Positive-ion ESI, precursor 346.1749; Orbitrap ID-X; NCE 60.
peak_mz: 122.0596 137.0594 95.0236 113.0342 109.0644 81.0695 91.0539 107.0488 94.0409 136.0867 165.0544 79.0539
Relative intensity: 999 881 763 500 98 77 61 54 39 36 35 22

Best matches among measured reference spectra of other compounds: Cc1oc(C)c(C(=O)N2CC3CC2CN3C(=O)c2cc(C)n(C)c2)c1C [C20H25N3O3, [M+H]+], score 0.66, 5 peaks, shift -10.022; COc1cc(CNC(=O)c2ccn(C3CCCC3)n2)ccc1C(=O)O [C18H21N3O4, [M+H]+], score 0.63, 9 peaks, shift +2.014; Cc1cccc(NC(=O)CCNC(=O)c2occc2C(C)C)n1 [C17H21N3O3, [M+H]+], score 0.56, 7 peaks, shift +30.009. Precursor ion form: [M+H]+. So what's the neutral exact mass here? 345.1689. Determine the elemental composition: C18H23N3O4. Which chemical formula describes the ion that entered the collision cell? C18H24N3O4+. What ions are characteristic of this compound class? 91.0539 = benzyl/tropylium. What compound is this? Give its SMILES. CCC(CC)n1nccc1C(=O)NC(C(=O)OC)c1cccc(O)c1.
